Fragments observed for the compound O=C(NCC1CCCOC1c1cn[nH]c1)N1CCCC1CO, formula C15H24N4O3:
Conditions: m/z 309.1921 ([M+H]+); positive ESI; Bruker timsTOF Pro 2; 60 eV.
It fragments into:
weak [below 5%]: 104.0502 111.0452 153.1029 108.0812 95.0613 92.0497. medium [5-30%]: 81.0455 94.0658 80.0505 82.0661 85.0656 77.0396 121.0769 107.0609 102.0920 67.0551 106.0531 100.0763. strong [above 30% of base peak]: 128.0710 84.0816.
Ion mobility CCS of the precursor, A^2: 172.4
